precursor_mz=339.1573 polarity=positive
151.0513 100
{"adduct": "[M+H]+", "formula": "C17H18N6O2", "fragments": "151.0513 C7H7N2O2+", "groups": "amide, nitrile, pyridine, piperazine, pyrazole", "smiles": "N#Cc1ccnc(N2CCN(C(=O)c3cc4n(n3)CCCO4)CC2)c1", "instrument": "Bruker timsTOF Pro 2", "collision_energy": "40 eV", "ccs": "185.2"}
